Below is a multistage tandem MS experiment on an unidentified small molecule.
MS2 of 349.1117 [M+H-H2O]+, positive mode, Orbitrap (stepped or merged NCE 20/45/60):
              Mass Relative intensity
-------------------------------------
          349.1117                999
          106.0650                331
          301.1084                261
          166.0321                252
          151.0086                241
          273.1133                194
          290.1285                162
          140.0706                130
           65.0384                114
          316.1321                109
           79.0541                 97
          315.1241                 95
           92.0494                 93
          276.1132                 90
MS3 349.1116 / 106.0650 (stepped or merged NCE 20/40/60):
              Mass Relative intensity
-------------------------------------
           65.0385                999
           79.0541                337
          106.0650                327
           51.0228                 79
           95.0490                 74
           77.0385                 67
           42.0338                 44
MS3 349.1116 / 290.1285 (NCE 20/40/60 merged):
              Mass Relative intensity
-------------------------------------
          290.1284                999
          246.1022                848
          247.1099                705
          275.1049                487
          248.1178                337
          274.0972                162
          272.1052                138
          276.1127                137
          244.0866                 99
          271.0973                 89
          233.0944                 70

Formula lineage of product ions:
C19H17N4OS+, minus C12H9N3OS gives C7H8N+
C19H17N4OS+, minus CHNS gives C18H16N3O+
1. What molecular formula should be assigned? C19H18N4O2S
2. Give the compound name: (4-methoxy-3-methylpyridin-2-yl)methyl-oxido-(5-pyrrol-1-yl-1H-benzimidazol-2-yl)sulfanium
3. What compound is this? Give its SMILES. COc1ccnc(C[S+]([O-])c2nc3ccc(-n4cccc4)cc3[nH]2)c1C
